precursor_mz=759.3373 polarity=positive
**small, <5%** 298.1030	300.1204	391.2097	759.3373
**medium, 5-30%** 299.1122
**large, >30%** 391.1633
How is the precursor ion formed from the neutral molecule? [2M+Na]+. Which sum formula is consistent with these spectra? C21H24N2O4. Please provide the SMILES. Cc1cc(C(=O)N2CCCC(C(=O)O)C2)cc(C)c1OCc1cccnc1. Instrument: Bruker timsTOF Pro 2. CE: 20/40/60 eV combined. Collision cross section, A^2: 266.6.
